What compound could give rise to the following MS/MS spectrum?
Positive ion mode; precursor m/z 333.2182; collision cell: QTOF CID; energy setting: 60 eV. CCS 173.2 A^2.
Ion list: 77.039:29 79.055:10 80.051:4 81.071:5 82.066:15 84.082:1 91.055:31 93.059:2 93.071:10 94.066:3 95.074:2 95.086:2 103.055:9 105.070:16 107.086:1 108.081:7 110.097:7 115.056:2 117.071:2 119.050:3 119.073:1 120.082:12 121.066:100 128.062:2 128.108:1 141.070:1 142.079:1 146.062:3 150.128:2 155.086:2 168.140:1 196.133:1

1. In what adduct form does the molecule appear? [M+H]+
2. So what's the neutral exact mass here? 332.2100
3. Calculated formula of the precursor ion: C19H29N2O3+
4. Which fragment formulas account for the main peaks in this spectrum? 121.066 C8H9O+; 105.070 C8H9+; 91.055 C7H7+; 82.066 C5H8N+; 77.039 C6H5+
5. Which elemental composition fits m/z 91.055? C7H7+
6. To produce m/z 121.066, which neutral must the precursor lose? C11H20N2O2
7. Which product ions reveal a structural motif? 91.055 = benzyl/tropylium, 77.039 = phenyl
8. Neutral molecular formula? C19H28N2O3
9. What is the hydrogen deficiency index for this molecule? 7
10. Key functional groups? amide; alcohol; secondary amine; benzene ring; piperidine
11. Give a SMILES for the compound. O=C(NCc1cccc(CO)c1)C1CCOC1CC1CCNCC1
